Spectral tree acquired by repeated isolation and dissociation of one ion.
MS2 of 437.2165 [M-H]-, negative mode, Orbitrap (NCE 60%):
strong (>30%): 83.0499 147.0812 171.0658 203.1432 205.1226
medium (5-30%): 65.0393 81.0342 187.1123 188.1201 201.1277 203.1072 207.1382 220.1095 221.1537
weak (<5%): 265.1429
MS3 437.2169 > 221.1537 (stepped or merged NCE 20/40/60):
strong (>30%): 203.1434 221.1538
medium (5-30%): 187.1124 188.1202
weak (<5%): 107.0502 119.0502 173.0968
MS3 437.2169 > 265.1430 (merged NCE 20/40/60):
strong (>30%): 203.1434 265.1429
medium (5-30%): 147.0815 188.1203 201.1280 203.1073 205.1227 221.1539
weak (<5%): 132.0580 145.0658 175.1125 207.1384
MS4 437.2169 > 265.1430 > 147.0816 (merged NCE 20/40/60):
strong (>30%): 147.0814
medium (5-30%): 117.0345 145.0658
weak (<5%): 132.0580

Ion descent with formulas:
C23H33O8- -(C9H12O6)-> C14H21O2-
C23H33O8- -(C8H12O4)-> C15H21O4-
What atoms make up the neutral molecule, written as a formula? C23H34O8. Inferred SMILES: CC(O)C(O)C=CC=CC(=O)OC1C=C(C(=O)O)C(O)(CO)C2(C)CCCC(C)(C)C12.
